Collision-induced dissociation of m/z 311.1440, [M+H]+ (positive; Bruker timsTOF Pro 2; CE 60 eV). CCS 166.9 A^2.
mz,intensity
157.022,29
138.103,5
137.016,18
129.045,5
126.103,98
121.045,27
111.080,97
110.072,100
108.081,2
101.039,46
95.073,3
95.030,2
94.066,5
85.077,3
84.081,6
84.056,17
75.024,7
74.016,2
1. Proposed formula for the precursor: C15H21ClFN4+
2. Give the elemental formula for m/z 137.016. C8H6Cl+
3. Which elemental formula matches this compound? C15H20ClFN4
4. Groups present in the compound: secondary amine, benzene ring, aryl fluoride, aryl chloride
5. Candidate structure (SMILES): CC(C)c1nnc(CNC(C)c2ccc(F)cc2Cl)n1C
